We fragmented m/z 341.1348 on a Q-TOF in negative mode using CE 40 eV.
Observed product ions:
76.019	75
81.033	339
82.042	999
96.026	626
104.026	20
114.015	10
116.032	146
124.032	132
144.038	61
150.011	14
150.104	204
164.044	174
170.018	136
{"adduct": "[M-H]-", "formula": "C14H17F3N6O", "fragments": "170.018 C6H2F2N3O-, 164.044 C5H5F3N3-, 150.104 C8H12N3-, 144.038 C5H4F2N3-, 124.032 C5H3FN3-, 116.032 C5H4F2N-, 76.019 C5H2N-", "smiles": "CC(C1CC1)n1nccc1NC(=O)Nc1ccn(CC(F)(F)F)n1"}
